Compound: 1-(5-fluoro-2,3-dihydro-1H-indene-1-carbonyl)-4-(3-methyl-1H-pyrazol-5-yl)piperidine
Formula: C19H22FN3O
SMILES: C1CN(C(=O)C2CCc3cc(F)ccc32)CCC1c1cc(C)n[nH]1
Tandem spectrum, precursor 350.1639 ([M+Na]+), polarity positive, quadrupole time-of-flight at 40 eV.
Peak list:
Ion m/z;I(rel) %
70.0678;3
84.0468;7
84.0794;7
86.0610;9
98.0601;100
110.0574;3
110.0604;9
140.1056;8
140.1079;3
152.1047;3
152.1079;23
169.1328;24
169.1373;6
195.1127;89
197.1158;5
203.1400;6
CCS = 173.5
